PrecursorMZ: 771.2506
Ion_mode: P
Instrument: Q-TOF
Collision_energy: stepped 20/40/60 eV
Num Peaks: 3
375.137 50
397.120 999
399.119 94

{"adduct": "[2M+Na]+", "formula": "C19H22N2O4S", "precursor_ion": "C38H44N4NaO8S2+", "fragments": "397.120 C19H22N2NaO4S+", "smiles": "CC(NC(=O)COc1ccc2c(c1)CCC2)c1cccc(S(N)(=O)=O)c1", "name": "2-(2,3-dihydro-1H-inden-5-yloxy)-N-[1-(3-sulfamoylphenyl)ethyl]acetamide"}
